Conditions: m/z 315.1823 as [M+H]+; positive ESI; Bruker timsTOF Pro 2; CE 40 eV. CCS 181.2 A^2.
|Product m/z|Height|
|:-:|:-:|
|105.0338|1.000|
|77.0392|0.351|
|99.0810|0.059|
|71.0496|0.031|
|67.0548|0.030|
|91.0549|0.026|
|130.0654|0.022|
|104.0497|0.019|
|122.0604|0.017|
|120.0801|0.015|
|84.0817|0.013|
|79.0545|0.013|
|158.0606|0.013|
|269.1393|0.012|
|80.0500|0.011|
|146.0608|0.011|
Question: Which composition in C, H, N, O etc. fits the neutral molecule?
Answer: C17H22N4O2
Question: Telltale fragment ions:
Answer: 105.0338 = benzoyl; 77.0392 = phenyl
Question: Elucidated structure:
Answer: CCOC(Cn1cc(CNC(=O)c2ccccc2)nn1)C1CC1
